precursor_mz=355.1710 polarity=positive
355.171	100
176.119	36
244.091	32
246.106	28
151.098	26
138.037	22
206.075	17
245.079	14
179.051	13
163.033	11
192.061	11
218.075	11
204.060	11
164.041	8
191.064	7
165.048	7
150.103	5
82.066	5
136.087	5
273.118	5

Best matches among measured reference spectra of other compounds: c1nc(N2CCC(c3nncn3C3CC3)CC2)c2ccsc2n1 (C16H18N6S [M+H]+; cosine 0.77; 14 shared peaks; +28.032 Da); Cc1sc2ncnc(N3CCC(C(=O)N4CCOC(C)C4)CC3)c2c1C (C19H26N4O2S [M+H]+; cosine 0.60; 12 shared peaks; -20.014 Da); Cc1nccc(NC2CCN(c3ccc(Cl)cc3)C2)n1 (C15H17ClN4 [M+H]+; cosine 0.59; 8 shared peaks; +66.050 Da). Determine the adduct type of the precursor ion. [M+H]+. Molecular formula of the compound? C18H22N6S. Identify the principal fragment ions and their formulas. 246.106 C13H16N3S+; 244.091 C13H14N3S+; 206.075 C10H12N3S+; 192.061 C9H10N3S+; 179.051 C8H9N3S+; 176.119 C10H14N3+; 163.033 C8H7N2S+; 151.098 C7H11N4+. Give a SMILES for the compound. C1CN(c2nc(C)nc3scc(C)c23)CCC1c1nncn1C1CC1. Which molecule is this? 4-(4-cyclopropyl-4H-1,2,4-triazol-3-yl)-1-{2,5-dimethylthieno[2,3-d]pyrimidin-4-yl}piperidine. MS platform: Bruker timsTOF Pro 2. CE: 40 eV. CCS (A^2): 179.1.
